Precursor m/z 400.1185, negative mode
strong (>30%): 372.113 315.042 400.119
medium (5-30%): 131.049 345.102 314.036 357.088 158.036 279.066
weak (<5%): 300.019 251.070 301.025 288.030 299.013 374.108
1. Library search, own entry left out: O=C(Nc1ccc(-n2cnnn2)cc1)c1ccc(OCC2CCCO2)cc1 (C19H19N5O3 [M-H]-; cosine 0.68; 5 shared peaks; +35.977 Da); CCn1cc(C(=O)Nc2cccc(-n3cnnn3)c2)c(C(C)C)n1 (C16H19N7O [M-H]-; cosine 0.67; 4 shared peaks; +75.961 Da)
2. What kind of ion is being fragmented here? [M-H]-
3. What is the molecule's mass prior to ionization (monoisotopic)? 401.1255
4. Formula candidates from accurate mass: C19H20ClN5O3 (+0.8 ppm), C20H15F4N5 (-1.5 ppm), C17H17ClFN9 (-5.4 ppm); 143 CHNOPSFCl formulas within 10 ppm
5. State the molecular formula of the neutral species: C19H20ClN5O3
6. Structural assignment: COc1cc(C(=O)Nc2ccc(-n3cnnn3)cc2)cc(Cl)c1OCC(C)C
7. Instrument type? Bruker timsTOF Pro 2
8. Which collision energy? 20 eV
9. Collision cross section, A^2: 205.7
